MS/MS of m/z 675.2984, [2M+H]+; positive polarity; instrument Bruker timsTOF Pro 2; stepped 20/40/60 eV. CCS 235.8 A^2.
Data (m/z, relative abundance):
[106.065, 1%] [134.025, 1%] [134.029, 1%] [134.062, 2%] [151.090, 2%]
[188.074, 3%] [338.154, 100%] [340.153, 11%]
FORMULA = C16H23N3O3S
FRAGMENTS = 338.154 C16H24N3O3S+
SMILES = O=C(CCc1ccncc1)NC1CCN(S(=O)(=O)C2CC2)CC1
